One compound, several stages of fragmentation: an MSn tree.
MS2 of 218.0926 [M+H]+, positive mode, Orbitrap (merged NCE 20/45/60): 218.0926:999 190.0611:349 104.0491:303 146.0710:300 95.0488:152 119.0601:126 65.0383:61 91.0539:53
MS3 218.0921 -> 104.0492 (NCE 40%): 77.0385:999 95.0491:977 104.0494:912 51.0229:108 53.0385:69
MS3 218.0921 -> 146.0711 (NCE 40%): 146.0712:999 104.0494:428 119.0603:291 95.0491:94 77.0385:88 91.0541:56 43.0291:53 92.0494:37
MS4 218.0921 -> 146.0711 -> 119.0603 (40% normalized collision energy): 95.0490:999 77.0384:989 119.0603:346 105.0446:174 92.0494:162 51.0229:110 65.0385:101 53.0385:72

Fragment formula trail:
C11H12N3O2+ -(C3H4O2)-> C8H8N3+ -(CHN)-> C7H7N2+
1. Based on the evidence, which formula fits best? C11H11N3O2
2. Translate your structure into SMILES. CCn1cnnc1-c1ccc(C(=O)O)cc1
3. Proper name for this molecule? 4-(4-ethyl-4H-1,2,4-triazol-3-yl)benzoic acid
